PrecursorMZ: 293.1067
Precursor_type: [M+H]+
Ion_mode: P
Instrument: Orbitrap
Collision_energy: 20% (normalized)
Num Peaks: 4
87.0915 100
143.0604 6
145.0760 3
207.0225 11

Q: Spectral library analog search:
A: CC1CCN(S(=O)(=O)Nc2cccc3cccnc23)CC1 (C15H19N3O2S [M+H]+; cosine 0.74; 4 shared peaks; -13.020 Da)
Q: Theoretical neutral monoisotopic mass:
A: 292.0994
Q: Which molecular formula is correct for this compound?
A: C13H16N4O2S
Q: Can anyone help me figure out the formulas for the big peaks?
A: 207.0225 C9H7N2O2S+, 143.0604 C9H7N2+, 87.0915 C4H11N2+
Q: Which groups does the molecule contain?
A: secondary amine; aniline nitrogen; sulfonamide; benzene ring; pyridine; piperazine
Q: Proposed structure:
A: N(c1cccc2cccnc12)S(=O)(=O)N1CCNCC1
